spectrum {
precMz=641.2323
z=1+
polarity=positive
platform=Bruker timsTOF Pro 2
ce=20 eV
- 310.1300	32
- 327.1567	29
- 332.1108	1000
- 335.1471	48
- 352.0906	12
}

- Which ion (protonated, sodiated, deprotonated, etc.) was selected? [2M+Na]+
- What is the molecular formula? C15H19NO6
- Annotated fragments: 332.1108 C15H19NNaO6+
